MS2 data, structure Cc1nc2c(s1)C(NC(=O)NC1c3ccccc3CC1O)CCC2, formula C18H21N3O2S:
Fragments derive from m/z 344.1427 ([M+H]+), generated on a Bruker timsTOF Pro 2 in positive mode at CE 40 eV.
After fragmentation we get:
{110.0715, 2}  {111.0265, 3}(C6H7S+)  {133.0647, 5}(C9H9O+)  {152.0533, 17}(C8H10NS+)  {167.0274, 4}(C7H7N2OS+)  {175.0982, 32}  {195.0590, 100}(C9H11N2OS+)  {197.0561, 6}
